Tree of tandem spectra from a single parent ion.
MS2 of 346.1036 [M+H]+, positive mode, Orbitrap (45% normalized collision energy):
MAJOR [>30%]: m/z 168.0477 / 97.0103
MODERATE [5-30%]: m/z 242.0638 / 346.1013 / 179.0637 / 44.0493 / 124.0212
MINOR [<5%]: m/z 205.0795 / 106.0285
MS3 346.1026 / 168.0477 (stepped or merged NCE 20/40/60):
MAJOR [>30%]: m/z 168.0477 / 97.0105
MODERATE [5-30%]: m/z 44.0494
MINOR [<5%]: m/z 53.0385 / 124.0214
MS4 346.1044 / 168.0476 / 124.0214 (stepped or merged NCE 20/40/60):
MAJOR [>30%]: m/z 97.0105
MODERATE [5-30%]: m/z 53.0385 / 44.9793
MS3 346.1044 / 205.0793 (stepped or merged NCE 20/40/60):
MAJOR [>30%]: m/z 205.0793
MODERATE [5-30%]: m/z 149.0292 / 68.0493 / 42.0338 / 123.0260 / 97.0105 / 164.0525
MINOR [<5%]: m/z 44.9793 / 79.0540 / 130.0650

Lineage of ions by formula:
C17H20N3OS2+, minus C9H10N2S gives C8H10NOS+, minus C2H4O gives C6H6NS+
C17H20N3OS2+, minus C6H7NOS gives C11H13N2S+
Question: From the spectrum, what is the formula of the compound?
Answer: C17H19N3OS2
Question: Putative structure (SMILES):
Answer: Cc1nn(CCNC(=O)Cc2ccsc2)c(C)c1-c1cccs1
